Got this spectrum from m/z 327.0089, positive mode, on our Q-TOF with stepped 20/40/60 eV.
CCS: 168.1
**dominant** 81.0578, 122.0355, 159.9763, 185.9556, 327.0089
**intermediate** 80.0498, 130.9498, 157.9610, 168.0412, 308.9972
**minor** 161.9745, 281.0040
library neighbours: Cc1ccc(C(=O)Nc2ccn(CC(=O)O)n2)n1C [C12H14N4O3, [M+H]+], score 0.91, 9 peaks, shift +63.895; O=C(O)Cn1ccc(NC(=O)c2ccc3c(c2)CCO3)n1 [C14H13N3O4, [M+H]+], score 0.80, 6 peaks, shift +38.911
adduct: [M+H]+
formula: C11H11BrN4O3
fragments: 308.9972 C11H10BrN4O2+; 185.9556 C6H5BrNO+; 159.9763 C5H7BrN+; 122.0355 C5H4N3O+; 81.0578 C5H7N+
groups: carboxylic acid; amide; pyrazole; aryl bromide
smiles: C(C(=O)O)n1ccc(NC(=O)c2cc(Br)cn2C)n1
name: 2-[3-(4-bromo-1-methyl-1H-pyrrole-2-amido)-1H-pyrazol-1-yl]acetic acid
